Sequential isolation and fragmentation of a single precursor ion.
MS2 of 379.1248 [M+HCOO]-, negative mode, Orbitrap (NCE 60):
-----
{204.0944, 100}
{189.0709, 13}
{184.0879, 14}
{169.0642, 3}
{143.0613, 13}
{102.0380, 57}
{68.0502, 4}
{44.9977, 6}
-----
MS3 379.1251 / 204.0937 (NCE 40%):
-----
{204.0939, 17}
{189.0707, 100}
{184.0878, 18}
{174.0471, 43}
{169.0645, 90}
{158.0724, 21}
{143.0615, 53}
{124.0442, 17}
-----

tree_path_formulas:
C17H20FN4O3S-, minus C6H9NO3S gives C11H11FN3-
{"formula": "C16H19FN4OS", "smiles": "S1CCN(C(=O)Nc2ccc(-n3nc(C)cc3C)c(F)c2)CC1"}
